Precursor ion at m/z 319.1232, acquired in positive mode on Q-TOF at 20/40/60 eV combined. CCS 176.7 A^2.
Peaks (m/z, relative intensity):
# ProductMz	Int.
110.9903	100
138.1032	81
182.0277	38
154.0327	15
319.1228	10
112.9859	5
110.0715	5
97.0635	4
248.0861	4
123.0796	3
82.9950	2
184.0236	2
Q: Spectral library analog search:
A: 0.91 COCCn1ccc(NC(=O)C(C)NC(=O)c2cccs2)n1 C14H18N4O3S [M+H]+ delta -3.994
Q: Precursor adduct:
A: [M+H]+
Q: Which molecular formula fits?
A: C15H18N4O2S
Q: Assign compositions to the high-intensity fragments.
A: 182.0277 C8H8NO2S+; 138.1032 C7H12N3+; 110.9903 C5H3OS+
Q: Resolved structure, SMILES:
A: n1(C)nc(C2CC2)cc1NC(=O)CN(C)C(=O)c1cccs1
